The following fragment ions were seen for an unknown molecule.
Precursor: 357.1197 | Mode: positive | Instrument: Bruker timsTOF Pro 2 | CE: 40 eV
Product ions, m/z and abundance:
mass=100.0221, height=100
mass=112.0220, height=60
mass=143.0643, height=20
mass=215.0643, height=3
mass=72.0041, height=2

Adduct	[M+H]+
Fragments	143.0643 C6H11N2S+, 112.0220 C5H6NS+
Formula	C15H18F2N4O2S
Smiles	Cc1csc(CN(C)C(=O)NCc2ccnc(OCC(F)F)c2)n1
